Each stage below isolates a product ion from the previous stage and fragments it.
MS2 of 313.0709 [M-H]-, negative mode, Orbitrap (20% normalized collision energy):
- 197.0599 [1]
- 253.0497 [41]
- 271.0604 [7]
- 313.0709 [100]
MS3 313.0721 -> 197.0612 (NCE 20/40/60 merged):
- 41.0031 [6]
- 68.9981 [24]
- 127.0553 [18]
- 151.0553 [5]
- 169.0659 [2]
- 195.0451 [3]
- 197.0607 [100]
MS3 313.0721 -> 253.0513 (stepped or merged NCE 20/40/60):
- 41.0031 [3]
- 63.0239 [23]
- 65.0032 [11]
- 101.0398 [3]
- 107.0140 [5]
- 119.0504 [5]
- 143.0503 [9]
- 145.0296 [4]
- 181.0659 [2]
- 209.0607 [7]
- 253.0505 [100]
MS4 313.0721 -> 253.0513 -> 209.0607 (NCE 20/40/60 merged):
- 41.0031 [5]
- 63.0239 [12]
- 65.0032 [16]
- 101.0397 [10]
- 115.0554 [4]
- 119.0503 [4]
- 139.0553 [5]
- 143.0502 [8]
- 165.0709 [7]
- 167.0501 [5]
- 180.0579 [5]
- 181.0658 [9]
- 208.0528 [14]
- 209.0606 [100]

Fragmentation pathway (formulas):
C17H13O6- -(C4H4O4)-> C13H9O2-
C17H13O6- -(C2H4O2)-> C15H9O4- -(CO2)-> C14H9O2-
{"formula": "C17H14O6", "np_class": "Shikimates and Phenylpropanoids; Flavonoids; Dihydroflavonols", "smiles": "CC(=O)OC1C(=O)c2c(O)cc(O)cc2OC1c1ccccc1"}
